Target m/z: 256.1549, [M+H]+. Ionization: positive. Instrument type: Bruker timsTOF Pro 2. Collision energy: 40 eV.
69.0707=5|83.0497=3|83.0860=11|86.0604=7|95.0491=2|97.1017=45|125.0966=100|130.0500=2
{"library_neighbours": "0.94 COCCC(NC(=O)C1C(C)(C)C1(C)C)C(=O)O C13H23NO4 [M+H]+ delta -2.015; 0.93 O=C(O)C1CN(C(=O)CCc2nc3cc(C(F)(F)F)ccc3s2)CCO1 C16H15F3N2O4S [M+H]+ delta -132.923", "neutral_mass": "255.1471", "candidate_formulas": "C13H21NO4 (+2.2 ppm), C11H23F2NOS (+3.1 ppm), C8H22ClN5O2 (+5.6 ppm), C7H22N5O3P (+6.3 ppm), C11H18FN5O (-7.5 ppm); 8 CHNOPSFCl formulas within 10 ppm", "formula": "C13H21NO4", "fragments": "125.0966 C8H13O+; 97.1017 C7H13+; 86.0604 C4H8NO+; 83.0860 C6H11+; 69.0707 C5H9+", "smiles": "CC1(C)C(C(=O)N2CCOC(C(=O)O)C2)C1(C)C"}
